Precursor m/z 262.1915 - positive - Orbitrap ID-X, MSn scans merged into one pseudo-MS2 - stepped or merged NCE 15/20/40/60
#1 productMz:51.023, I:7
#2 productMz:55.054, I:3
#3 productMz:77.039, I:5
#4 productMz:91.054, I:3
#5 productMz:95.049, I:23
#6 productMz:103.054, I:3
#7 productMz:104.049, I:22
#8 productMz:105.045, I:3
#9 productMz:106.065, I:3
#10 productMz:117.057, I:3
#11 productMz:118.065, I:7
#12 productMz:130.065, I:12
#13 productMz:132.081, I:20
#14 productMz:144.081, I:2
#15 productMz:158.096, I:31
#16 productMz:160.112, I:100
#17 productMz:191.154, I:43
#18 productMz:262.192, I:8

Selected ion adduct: [M+H]+
Which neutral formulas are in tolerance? C15H23N3O (+0.4 ppm), C12H24FN3O2 (-4.0 ppm)
Molecular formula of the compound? C15H23N3O
What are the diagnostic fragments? 77.039 = phenyl
From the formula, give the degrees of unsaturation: 6
Identify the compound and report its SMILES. CCNC(=O)N(C)C1CCCN(c2ccccc2)C1
